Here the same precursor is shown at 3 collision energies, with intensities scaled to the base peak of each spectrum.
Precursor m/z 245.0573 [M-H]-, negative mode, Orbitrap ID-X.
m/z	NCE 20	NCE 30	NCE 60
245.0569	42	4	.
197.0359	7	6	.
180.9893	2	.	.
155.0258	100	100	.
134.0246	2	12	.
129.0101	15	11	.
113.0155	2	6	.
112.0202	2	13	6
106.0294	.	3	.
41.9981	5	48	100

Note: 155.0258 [C6H4FN2O2-] is the top peak at low CE, replaced by 41.9981 [CNO-] once the energy is high.
Major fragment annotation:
155.0258 C6H4FN2O2-, 129.0101 C4H2FN2O2-, 41.9981 CNO-
Formula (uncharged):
C9H11FN2O5
Which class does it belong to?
Pyrimidine nucleosides / Pyrimidine 2-deoxyribonucleosides
Putative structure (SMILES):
O=c1[nH]c(=O)n(C2CC(O)C(CO)O2)cc1F
Compound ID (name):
floxuridine
